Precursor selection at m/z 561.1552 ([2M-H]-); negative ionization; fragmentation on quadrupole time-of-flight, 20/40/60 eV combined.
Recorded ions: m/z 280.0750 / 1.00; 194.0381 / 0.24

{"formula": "C14H16ClNO3", "rdbe": "7", "name": "3-{[2-(2-chlorophenyl)cyclopropyl]formamido}-2-methylpropanoic acid", "smiles": "CC(CNC(=O)C1CC1c1ccccc1Cl)C(=O)O"}
